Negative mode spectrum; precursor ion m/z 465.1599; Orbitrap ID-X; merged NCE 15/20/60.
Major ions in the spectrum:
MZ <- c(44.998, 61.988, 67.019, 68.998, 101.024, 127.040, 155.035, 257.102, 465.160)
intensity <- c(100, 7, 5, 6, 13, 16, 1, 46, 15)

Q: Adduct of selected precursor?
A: [M+HCOO]-
Q: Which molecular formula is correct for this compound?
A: C18H28O11
Q: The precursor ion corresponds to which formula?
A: C19H29O13-
Q: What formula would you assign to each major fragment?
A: 257.102 C12H17O6-, 127.040 C6H7O3-, 101.024 C4H5O3-, 68.998 C3HO2-, 67.019 C4H3O-, 44.998 CHO2-
Q: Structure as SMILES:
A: COC(=O)C1=COC(OC2OC(CO)C(O)C(O)C2O)C2C(C)OC(OC)CC12
